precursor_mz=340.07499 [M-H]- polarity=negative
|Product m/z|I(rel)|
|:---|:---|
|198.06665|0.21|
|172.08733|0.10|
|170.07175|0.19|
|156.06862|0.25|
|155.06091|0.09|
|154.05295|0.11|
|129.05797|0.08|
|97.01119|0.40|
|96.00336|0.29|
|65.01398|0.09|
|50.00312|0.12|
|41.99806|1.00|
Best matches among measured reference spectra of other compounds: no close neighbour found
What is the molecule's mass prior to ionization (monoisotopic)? 341.0834
Anyone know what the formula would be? C17H15N3O3S
Precursor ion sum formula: C17H14N3O3S-
Give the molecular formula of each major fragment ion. 198.06665 C11H8N3O-, 170.07175 C10H8N3-, 97.01119 C5H5S-, 96.00336 C5H4S-, 41.99806 CNO-
Any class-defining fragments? 41.99806 = cyanate
Tentative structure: O=C(Cc1cccs1)NCc1cccc(-n2ccc(C(=O)O)n2)c1
Instrument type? Orbitrap ID-X
Collision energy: NCE 60%
